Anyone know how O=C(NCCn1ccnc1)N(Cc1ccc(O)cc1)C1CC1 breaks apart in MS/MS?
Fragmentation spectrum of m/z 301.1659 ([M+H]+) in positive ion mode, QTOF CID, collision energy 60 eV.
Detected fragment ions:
m/e          int          label
77.0394      243          C6H5+
79.0550      50           C6H7+
84.0452      46           C4H6NO+
107.0498     1000         C7H7O+
127.0870     200          C6H11N2O+
Collision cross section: 165.0
